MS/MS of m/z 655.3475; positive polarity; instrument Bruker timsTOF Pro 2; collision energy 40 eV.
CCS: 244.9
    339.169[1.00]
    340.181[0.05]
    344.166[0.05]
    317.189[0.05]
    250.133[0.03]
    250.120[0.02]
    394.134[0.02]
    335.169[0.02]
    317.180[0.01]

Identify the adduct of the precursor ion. [2M+Na]+. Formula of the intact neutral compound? C18H24N2O3. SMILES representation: COc1ccc2c(c1)N(C(=O)CC1CCCC(=O)N1)CCCC2.
